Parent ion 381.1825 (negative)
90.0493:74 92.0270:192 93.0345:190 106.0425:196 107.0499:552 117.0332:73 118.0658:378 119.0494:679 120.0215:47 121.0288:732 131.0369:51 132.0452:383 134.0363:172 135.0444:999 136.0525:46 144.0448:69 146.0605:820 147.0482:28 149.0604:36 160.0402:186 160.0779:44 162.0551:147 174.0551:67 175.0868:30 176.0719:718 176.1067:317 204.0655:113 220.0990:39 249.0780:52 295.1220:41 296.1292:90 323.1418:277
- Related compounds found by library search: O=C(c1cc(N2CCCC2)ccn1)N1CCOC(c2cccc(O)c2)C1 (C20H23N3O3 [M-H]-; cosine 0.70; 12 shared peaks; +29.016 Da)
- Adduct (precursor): [M-H]-
- Which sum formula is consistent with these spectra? C22H26N2O4
- Write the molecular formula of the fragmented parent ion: C22H25N2O4-
- Seeing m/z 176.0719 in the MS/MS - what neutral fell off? C12H15NO2
- What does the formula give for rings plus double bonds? 11
- What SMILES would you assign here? O=C(c1cccc(CN2CCOCC2)c1)N1CCOC(c2cccc(O)c2)C1
- Which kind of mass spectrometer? Bruker timsTOF Pro 2
- Collision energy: 60 eV
- Collision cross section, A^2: 192.4
